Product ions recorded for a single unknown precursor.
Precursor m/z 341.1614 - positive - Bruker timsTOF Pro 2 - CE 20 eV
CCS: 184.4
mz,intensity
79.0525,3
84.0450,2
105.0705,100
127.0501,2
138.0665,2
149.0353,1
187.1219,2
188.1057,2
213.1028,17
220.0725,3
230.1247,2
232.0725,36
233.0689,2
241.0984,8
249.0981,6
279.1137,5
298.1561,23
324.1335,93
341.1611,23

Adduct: [M+H]+
Neutral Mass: 340.1535
Precursor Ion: C18H21N4O3+
Fragments: 324.1335 C18H18N3O3+; 298.1561 C17H20N3O2+; 279.1137 C17H15N2O2+; 249.0981 C11H13N4O3+; 232.0725 C11H10N3O3+; 220.0725 C10H10N3O3+; 213.1028 C13H13N2O+; 105.0705 C8H9+
Neutral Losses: H3N (ammonia) to 324.1335, CHNO (isocyanic acid) to 298.1561
Formula: C18H20N4O3
Rdbe: 11
Groups: amide, lactam, benzene ring
Smiles: Cc1ccc(CN2C(=O)CCC2C(=O)Nc2c[nH]c(C(N)=O)c2)cc1
